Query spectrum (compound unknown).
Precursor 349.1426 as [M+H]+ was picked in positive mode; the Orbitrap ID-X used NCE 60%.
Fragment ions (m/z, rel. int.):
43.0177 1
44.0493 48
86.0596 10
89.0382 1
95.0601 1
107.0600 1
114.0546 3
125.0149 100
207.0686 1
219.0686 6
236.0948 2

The [M+H]+ assignment implies a neutral mass of 349.1426 - 1.0073 = 348.1353 Da.
Formula: C17H21ClN4O2, +0.1 ppm, RDBE 9 (one of 40 candidates at 5 ppm).
Here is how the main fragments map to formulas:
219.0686 C12H12ClN2+, loss of C5H10N2O2
125.0149 C7H6Cl+, loss of C10H16N4O2; chlorobenzyl
114.0546 C5H8NO2+, loss of C12H14ClN3
86.0596 C4H8NO+, loss of C13H14ClN3O
44.0493 C2H6N+, loss of C15H16ClN3O2
Correct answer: CC(=O)N(C)CC(=O)NCCc1cn(Cc2ccc(Cl)cc2)cn1 with formula C17H21ClN4O2
